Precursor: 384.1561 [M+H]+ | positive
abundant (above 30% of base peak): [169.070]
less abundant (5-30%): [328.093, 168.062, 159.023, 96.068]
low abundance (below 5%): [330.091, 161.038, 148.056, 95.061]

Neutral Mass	383.1479
Candidate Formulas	C18H23F2N3O2S (+2.4 ppm), C12H25N5O7S (+3.5 ppm), C11H23F5N5O2P (-5.6 ppm), C20H24ClF2NO2 (+6.4 ppm), C14H26ClN3O7 (+7.6 ppm); 100 CHNOPSFCl formulas within 10 ppm
Formula	C18H23F2N3O2S
Precursor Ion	C18H24F2N3O2S+
Fragments	328.093 C14H16F2N3O2S+; 168.062 C9H8F2N+; 159.023 C5H7N2O2S+; 96.068 C5H8N2+
Rdbe	8
Groups	aniline nitrogen; sulfonamide; benzene ring; pyrazole; aryl fluoride
Smiles	Fc1c(F)ccc2c1N(S(=O)(=O)c1c(C)nn(C(C)(C)C)c1C)CCC2
Instrument	Bruker timsTOF Pro 2
Collision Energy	40 eV
Ccs	181.6
